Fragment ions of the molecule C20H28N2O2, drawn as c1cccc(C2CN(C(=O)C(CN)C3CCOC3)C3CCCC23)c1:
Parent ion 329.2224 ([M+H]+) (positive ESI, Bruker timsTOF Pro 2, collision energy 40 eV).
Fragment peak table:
strong (>30%): 188.144 [C13H18N+] 300.197 [C19H26NO2+]
medium (5-30%): 91.055 [C7H7+] 96.082 [C6H10N+] 113.060 [C6H9O2+] 120.081 [C8H10N+] 129.070 [C10H9+] 142.087 [C7H12NO2+] 143.086 [C11H11+] 171.117 [C13H15+] 200.144 [C14H18N+] 312.196 [C20H26NO2+]
